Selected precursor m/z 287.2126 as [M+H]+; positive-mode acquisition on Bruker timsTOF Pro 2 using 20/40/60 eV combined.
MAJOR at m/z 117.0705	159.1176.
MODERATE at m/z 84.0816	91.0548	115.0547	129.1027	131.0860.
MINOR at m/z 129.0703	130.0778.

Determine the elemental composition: C18H26N2O
Proposed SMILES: CC(NC1CCCCNC1=O)c1ccc2c(c1)CCCC2
